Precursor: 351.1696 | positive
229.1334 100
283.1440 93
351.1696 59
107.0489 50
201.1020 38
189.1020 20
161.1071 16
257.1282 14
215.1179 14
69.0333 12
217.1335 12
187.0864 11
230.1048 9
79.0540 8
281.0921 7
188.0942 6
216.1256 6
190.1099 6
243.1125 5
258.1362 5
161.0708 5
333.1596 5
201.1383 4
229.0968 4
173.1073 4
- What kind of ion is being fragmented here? [M+H]+
- Identify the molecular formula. C21H22N2O3
- Connectivity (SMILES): O=C(COc1ccccc1)Nc1ccc2c(c1)N(C(=O)C1CC1)CCC2
- Instrument: Orbitrap ID-X
- Collision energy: NCE 30
